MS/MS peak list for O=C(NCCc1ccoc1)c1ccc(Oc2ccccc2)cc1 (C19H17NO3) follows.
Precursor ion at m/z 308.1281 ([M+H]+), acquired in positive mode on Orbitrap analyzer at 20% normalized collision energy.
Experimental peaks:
95.0489 12 <C6H7O+>
197.0595 100 <C13H9O2+>
214.0862 16 <C13H12NO2+>
